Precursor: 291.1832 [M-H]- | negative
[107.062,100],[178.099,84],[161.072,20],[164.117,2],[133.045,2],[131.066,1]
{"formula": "C15H24N4O2", "precursor_ion": "C15H23N4O2-", "fragments": "178.099 C9H12N3O-, 161.072 C9H9N2O-, 107.062 C6H7N2-", "smiles": "N(C(=O)CCNC(=O)NC(C)C(C)C)c1ccc(C)cn1", "instrument": "Bruker timsTOF Pro 2", "collision_energy": "stepped 20/40/60 eV", "ccs": "173.6"}
